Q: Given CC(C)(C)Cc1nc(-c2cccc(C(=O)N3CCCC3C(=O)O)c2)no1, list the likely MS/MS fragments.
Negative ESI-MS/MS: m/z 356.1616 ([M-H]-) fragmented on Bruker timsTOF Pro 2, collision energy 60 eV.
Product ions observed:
m/z:
212.083 139.088 186.068 116.039 188.093 184.049 169.041 158.060 116.052
relative abundance:
999 457 164 143 139 130 118 108 72
CCS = 199.1
